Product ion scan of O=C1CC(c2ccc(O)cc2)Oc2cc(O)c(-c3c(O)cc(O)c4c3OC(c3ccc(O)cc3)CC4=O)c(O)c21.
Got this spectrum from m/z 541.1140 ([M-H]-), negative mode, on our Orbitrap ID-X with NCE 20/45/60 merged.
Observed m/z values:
(119.0501, 95) C8H7O-
(163.0038, 65) C8H3O4-
(165.0191, 52) C8H5O4-
(190.9982, 100)
(205.0137, 38)
(231.0291, 36) C12H7O5-
(311.0543, 85) C17H11O6-
(541.1121, 24) C30H21O10-
